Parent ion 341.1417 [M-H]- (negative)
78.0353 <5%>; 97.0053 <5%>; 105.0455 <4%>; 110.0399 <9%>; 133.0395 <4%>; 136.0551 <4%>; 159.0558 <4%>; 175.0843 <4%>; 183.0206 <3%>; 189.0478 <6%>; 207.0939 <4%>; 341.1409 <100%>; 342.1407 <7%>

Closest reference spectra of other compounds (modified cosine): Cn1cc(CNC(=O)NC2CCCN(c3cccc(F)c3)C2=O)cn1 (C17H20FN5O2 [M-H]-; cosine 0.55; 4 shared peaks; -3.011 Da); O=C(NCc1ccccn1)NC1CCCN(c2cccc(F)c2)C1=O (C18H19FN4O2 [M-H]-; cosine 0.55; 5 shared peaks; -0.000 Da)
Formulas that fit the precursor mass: C18H19FN4O2 (-0.7 ppm), C13H20ClFN8 (+1.8 ppm), C14H27FO6S (-6.6 ppm); 52 CHNOPSFCl formulas within 10 ppm
Which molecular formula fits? C18H19FN4O2
Fragment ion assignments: 207.0939 C11H12FN2O-; 189.0478 C10H6FN2O-; 110.0399 C6H5FN-; 97.0053 C3HN2O2-; 78.0353 C5H4N-
Which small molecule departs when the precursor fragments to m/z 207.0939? C7H6N2O
Structural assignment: O=C(NCc1ccncc1)NC1CCCN(c2cccc(F)c2)C1=O
What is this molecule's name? 3-[1-(3-fluorophenyl)-2-oxopiperidin-3-yl]-1-[(pyridin-4-yl)methyl]urea
MS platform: Bruker timsTOF Pro 2
CE: 20/40/60 eV combined
CCS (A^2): 196.0
